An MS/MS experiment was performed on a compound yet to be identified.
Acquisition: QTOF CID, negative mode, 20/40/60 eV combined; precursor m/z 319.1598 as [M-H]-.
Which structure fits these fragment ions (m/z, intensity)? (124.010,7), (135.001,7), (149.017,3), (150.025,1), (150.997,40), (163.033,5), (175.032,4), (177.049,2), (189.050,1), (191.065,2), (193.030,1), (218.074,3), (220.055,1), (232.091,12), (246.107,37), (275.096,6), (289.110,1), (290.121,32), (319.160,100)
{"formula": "C16H24N4OS", "name": "N-[6-(ethylsulfanyl)pyridin-3-yl]-9-methyl-3,9-diazabicyclo[4.2.1]nonane-3-carboxamide", "smiles": "C(=O)(Nc1ccc(SCC)nc1)N1CCC2CCC(C1)N2C"}
